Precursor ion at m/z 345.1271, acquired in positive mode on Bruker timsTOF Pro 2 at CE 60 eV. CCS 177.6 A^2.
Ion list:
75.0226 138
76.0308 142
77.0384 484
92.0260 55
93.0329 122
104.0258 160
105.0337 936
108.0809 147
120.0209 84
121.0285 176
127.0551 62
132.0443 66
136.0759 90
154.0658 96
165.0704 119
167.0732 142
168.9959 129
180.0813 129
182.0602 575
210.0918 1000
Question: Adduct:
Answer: [M+H]+
Question: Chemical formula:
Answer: C18H20N2O3S
Question: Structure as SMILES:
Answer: CN(C)S(=O)(=O)c1cccc(C(=O)N2CCCc3ccccc32)c1
